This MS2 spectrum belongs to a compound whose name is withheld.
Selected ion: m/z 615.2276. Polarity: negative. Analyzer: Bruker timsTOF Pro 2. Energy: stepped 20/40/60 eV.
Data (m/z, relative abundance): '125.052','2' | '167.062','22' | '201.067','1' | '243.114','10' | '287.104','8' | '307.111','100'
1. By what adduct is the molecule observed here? [2M-H]-
2. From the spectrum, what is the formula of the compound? C15H17FN2O4
3. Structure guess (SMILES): CC(=O)Nc1ccc(F)c(NC(=O)C2CCC(C(=O)O)C2)c1
